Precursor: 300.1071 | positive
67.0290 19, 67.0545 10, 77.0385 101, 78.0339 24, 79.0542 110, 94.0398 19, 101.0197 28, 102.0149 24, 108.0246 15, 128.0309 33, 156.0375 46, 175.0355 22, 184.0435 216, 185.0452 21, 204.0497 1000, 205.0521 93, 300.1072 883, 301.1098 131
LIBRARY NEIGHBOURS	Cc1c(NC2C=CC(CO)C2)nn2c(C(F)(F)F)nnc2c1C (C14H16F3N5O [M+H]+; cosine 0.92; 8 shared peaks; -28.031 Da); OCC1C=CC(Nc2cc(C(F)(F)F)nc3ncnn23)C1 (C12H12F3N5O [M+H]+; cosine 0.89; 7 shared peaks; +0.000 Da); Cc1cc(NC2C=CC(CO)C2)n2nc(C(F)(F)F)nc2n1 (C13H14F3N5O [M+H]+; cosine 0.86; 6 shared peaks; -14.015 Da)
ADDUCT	[M+H]+
FORMULA	C12H12F3N5O
SMILES	C1C(CO)C=CC1Nc1ccc2nnc(C(F)(F)F)n2n1
INSTRUMENT	Bruker timsTOF Pro 2
COLLISION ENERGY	20/40/60 eV combined
CCS	163.2
